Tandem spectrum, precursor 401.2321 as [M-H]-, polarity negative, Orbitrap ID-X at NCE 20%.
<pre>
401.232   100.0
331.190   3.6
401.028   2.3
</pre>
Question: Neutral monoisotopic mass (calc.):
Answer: 402.2406
Question: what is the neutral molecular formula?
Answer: C24H34O5
Question: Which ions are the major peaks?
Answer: 331.190 C20H27O4-
Question: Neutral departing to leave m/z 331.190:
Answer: C4H6O
Question: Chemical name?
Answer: dehydrocholic acid
Question: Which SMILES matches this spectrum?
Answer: CC(CCC(=O)O)C1CCC2C3C(=O)CC4CC(=O)CCC4(C)C3CC(=O)C12C
